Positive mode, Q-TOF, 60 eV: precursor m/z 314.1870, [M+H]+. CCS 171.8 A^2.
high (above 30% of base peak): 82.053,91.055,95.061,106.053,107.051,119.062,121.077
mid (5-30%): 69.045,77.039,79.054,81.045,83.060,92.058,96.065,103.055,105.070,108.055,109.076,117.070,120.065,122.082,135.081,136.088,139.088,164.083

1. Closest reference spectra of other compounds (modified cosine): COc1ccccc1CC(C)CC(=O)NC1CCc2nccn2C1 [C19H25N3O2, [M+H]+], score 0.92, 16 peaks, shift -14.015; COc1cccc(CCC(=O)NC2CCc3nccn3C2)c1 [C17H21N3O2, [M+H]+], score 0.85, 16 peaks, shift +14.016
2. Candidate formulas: C18H23N3O2 (+2.2 ppm), C8H24FN9OS (-3.6 ppm), C11H28N3O5P (+9.8 ppm); 25 CHNOPSFCl formulas within 10 ppm
3. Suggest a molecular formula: C18H23N3O2
4. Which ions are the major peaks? 121.077 C7H9N2+; 119.062 C7H7N2+; 107.051 C7H7O+; 106.053 C6H6N2+; 95.061 C5H7N2+; 91.055 C7H7+; 82.053 C4H6N2+; 81.045 C4H5N2+
5. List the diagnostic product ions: 91.055 = benzyl/tropylium; 77.039 = phenyl
6. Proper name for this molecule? 3-(2-ethoxyphenyl)-N-{5H,6H,7H,8H-imidazo[1,2-a]pyridin-6-yl}propanamide
7. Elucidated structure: C1(NC(=O)CCc2ccccc2OCC)CCc2nccn2C1
